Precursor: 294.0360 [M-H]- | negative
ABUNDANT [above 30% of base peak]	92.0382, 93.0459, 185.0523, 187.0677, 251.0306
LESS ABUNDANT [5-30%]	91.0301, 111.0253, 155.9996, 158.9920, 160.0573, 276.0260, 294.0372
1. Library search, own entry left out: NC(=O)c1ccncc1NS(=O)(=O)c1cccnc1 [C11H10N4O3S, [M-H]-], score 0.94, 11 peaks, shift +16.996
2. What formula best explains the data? C12H10FN3O3S
3. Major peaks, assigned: 276.0260 C12H7FN3O2S-, 251.0306 C11H8FN2O2S-, 158.9920 C6H4FO2S-, 93.0459 C5H5N2-, 92.0382 C5H4N2-
4. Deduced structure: NC(=O)c1ccncc1NS(=O)(=O)c1ccc(F)cc1
5. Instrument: Bruker timsTOF Pro 2
6. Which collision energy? 40 eV
7. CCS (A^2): 158.3
